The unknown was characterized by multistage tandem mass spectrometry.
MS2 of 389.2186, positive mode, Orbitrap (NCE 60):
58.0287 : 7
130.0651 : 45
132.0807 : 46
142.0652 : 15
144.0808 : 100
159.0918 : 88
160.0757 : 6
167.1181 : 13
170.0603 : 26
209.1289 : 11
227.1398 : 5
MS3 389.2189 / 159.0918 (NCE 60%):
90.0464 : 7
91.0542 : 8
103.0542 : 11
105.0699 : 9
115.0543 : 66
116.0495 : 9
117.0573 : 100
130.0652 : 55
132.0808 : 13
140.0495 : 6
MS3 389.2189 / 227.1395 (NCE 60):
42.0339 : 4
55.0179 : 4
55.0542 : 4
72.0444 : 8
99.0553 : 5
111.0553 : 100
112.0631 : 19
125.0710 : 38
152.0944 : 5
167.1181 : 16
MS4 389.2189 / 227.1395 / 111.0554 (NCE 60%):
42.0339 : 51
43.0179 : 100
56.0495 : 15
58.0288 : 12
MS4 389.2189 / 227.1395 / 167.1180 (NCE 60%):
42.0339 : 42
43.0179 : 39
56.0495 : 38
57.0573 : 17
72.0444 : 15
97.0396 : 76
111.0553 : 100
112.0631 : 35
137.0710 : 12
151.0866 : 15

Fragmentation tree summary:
C20H29N4O4+, minus C10H18N2O4 gives C10H11N2+
C20H29N4O4+, minus C9H10N2O gives C11H19N2O3+, minus C6H12O2 gives C5H7N2O+
C20H29N4O4+, minus C9H10N2O gives C11H19N2O3+, minus C2H4O2 gives C9H15N2O+
ADDUCT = [M+H]+
FORMULA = C20H28N4O4
NAME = Ilomastat
SMILES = CNC(=O)C(Cc1c[nH]c2ccccc12)NC(=O)C(CC(=O)NO)CC(C)C
